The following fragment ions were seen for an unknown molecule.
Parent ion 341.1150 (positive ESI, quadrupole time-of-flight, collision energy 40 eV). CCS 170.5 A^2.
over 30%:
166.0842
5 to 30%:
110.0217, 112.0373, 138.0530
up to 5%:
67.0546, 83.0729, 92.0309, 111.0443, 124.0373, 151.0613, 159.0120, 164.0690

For [M+H]+ the neutral molecule weighs 341.1150 - 1.0073 = 340.1077.
Mass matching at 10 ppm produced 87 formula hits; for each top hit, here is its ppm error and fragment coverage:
C13H17ClF4N4 -0.2 ppm, 100%
C11H13F5N6O +1.8 ppm, 100%
C16H13FN6O2 -2.0 ppm, 100%
C13H19F3N2O3S +2.6 ppm, 100%
C13H19F3N2O3S and C13H17ClF4N4 explain the fragments about equally well. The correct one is C13H19F3N2O3S (+2.6 ppm, RDBE 4).
Consistent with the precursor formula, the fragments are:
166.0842 C7H11F3N+, loss of C6H9NO3S
164.0690 C7H9F3N+, loss of C6H11NO3S
138.0530 C5H7F3N+, loss of C8H13NO3S
124.0373 C4H5F3N+, loss of C9H15NO3S
112.0373 C3H5F3N+, loss of C10H15NO3S
110.0217 C3H3F3N+, loss of C10H17NO3S
Fragment-to-structure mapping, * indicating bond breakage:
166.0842 *C1CCN(CC(F)(F)F)CC1
164.0690 *C1CCN(CC(F)(F)F)CC1
The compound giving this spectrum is 2,5-dimethyl-N-[1-(2,2,2-trifluoroethyl)piperidin-4-yl]furan-3-sulfonamide, C13H19F3N2O3S, SMILES o1c(C)cc(S(=O)(=O)NC2CCN(CC(F)(F)F)CC2)c1C.
